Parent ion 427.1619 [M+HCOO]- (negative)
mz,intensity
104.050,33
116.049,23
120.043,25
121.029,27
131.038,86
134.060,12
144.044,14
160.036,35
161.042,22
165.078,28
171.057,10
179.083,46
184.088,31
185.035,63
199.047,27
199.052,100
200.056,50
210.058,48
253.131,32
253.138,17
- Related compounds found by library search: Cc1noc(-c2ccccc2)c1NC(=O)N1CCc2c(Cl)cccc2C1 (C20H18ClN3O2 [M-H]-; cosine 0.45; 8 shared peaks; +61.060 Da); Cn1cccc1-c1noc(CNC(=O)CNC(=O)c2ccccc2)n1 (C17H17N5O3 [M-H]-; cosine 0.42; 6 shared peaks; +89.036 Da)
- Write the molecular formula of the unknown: C20H22N4O4
- Best-matching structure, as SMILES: Cc1noc(-c2ccccc2)c1NC(=O)N1CC(=O)NC(=O)C12CCCCC2
- Which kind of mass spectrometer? Bruker timsTOF Pro 2
- CE: 60 eV
- CCS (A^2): 197.5
